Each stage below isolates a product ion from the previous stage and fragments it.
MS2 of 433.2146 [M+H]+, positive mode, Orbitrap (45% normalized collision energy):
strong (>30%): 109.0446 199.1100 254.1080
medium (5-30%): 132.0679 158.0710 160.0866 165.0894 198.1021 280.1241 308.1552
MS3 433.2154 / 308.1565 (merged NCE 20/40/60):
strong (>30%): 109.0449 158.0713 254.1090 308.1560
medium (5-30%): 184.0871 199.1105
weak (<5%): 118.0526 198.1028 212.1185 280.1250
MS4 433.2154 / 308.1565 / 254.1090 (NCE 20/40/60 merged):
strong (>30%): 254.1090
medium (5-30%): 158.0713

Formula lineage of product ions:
C24H26FN6O+, minus C5H7N3O gives C19H19FN3+, minus C4H6 gives C15H13FN3+
formula	C24H25FN6O
smiles	CN(c1nccc(=O)[nH]1)C1CCN(c2nc3ccccc3n2Cc2ccc(F)cc2)CC1
name	Mizolastine
